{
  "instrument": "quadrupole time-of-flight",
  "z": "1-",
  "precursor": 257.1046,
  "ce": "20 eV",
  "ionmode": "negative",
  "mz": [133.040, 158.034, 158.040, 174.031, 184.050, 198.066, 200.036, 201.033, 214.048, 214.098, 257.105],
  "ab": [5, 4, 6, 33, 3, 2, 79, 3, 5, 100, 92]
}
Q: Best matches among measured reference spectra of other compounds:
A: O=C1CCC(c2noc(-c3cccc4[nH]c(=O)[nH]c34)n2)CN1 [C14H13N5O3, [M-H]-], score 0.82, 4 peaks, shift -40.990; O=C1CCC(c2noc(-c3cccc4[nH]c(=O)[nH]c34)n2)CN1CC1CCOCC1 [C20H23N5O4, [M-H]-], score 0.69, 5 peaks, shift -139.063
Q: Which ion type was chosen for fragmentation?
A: [M-H]-
Q: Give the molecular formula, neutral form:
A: C13H14N4O2
Q: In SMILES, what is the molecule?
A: CC(C)Cc1noc(-c2cccc3[nH]c(=O)[nH]c23)n1
